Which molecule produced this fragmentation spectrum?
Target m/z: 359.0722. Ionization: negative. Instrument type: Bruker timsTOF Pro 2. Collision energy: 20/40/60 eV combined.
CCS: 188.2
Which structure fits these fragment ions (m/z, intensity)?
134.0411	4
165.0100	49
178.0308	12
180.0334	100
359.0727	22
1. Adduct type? [M-H]-
2. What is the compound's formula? C17H14ClFN4O2
3. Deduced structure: Cn1c(NC(=O)CNC(=O)c2ccccc2F)nc2cc(Cl)ccc21
